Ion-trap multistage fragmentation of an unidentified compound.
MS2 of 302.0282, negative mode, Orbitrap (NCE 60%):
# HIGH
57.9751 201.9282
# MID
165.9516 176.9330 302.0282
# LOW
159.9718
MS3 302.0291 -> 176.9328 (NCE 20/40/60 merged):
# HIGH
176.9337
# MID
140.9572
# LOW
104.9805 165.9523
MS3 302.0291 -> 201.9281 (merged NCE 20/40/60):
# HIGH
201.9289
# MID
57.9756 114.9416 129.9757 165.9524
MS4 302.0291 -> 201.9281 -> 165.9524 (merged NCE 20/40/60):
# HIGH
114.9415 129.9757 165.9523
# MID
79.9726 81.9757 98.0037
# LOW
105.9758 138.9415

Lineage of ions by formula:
C12H14Cl2N3S- -(C5H12N2)-> C7H2Cl2NS- -(ClH)-> C7HClNS-
Q: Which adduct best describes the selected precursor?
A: [M-H]-
Q: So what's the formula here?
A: C12H15Cl2N3S
Q: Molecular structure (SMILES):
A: c1(NC(=S)N2CCN(C)CC2)ccc(Cl)c(Cl)c1
